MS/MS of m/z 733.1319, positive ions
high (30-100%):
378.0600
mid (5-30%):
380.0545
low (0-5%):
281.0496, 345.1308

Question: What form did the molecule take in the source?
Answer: [2M+Na]+
Question: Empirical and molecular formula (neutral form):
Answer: C13H16F3NO5S
Question: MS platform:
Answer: Bruker timsTOF Pro 2
Question: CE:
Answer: 40 eV
Question: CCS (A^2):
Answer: 257.6
